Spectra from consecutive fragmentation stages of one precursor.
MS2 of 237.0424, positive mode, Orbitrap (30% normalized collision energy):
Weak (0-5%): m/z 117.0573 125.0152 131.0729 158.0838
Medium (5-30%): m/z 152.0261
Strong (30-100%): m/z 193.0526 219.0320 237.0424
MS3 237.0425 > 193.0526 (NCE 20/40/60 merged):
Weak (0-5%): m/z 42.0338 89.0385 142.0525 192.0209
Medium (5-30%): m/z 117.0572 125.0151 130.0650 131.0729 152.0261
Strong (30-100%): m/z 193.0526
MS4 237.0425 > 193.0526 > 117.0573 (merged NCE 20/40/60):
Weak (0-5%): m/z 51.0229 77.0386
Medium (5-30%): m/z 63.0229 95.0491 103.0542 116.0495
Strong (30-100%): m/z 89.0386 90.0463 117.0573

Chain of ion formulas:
C11H10ClN2O2+ -(CO2)-> C10H10ClN2+
{"adduct": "[M+H]+", "formula": "C11H9ClN2O2", "smiles": "Cn1cc(C(=O)O)c(-c2ccccc2Cl)n1", "name": "3-(2-chlorophenyl)-1-methyl-1H-pyrazole-4-carboxylic acid"}
